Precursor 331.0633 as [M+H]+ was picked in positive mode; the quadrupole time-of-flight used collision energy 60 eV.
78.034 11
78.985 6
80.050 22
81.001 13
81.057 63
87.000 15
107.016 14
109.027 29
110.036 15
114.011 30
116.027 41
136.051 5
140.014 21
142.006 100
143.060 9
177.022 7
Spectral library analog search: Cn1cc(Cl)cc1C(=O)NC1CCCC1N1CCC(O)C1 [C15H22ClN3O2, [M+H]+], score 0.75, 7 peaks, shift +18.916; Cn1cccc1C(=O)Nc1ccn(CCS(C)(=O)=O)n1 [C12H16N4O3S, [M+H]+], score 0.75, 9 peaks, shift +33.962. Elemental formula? C12H15ClN4O3S. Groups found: amide, sulfone, pyrazole, aryl chloride. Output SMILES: Cn1cc(Cl)cc1C(=O)Nc1ccn(CCS(C)(=O)=O)n1.
